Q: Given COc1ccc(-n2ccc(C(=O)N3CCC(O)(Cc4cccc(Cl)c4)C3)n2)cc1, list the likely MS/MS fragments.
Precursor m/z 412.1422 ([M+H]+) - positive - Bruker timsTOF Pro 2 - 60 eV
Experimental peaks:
- high (> 30 %): 130.053 [C8H6N2+] / 142.053 [C9H6N2+] / 158.048 / 201.066 [C11H9N2O2+]
- mid (5–30 %): 129.046 [C7H10Cl+] / 141.046 [C8H10Cl+] / 146.061 [C9H8NO+] / 173.071 [C10H9N2O+]
CCS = 204.2
